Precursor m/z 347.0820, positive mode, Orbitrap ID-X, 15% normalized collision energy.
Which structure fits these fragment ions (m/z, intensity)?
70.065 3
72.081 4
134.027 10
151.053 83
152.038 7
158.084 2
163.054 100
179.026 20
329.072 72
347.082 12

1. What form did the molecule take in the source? [M+H]+
2. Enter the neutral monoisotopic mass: 346.0754
3. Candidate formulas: C10H18O13 (0.0 ppm), C14H19ClN2O4S (-2.0 ppm), C13H22ClF2O2PS (+3.6 ppm); 58 CHNOPSFCl formulas within 5 ppm
4. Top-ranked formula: C14H19ClN2O4S
5. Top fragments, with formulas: 329.072 C14H18ClN2O3S+; 163.054 C5H11N2O2S+; 151.053 C4H11N2O2S+
6. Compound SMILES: O=C(O)C(CNS(=O)(=O)N1CCCC1)Cc1ccc(Cl)cc1
